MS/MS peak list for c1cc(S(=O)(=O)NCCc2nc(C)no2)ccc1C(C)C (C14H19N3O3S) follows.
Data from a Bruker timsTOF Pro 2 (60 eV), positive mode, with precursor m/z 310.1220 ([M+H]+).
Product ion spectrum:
1) (65.039 36)
2) (77.039 171)
3) (79.055 60)
4) (91.055 999)
5) (103.055 111)
6) (104.062 108)
7) (115.055 81)
8) (117.071 90)
Ion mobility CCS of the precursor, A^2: 173.9
